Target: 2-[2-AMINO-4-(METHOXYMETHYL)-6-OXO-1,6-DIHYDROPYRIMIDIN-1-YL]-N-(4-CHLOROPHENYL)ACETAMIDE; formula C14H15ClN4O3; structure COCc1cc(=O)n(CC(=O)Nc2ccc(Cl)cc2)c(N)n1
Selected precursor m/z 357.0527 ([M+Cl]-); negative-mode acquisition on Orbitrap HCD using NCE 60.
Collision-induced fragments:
105.033 3
118.041 20
126.012 13
163.039 5
164.047 7
166.062 7
178.026 5
194.057 100
